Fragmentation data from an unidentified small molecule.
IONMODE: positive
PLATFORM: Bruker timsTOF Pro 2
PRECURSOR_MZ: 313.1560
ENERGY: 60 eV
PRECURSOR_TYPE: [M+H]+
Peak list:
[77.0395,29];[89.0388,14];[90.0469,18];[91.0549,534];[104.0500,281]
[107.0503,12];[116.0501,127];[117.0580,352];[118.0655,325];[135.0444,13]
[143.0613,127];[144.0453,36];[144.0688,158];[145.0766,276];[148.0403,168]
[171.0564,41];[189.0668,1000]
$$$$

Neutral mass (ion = [M+H]+): 313.1560 - 1.0073 = 312.1487 Da.
Formula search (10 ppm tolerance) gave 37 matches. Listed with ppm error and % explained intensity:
C18H20N2O3 +4.3 ppm, 98%
C12H21N6O2P +7.6 ppm, 98%
C11H17FN8O2 +9.2 ppm, 98%
Result: C18H20N2O3 (+4.3 ppm, RDBE 10). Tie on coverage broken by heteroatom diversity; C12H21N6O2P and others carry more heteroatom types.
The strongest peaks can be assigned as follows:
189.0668 C10H9N2O2+, loss of C8H12O
145.0766 C9H9N2+, loss of C9H12O3
144.0688 C9H8N2+, loss of C9H13O3
143.0613 C9H7N2+, loss of C9H14O3
91.0549 C7H7+, loss of C11H14N2O3
Fragment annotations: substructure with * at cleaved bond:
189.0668 *OC(=O)c1ccc(-n2ccnc2)cc1
145.0766 *c1ccc(-n2ccnc2)cc1
144.0688 *c1ccc(-n2ccnc2)cc1
143.0613 *c1ccc(-n2ccnc2)cc1
Our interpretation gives 7,7-dimethyl-2-oxabicyclo[3.2.0]heptan-6-yl 4-(1H-imidazol-1-yl)benzoate (C18H20N2O3): CC1(C)C2OCCC2C1OC(=O)c1ccc(-n2ccnc2)cc1
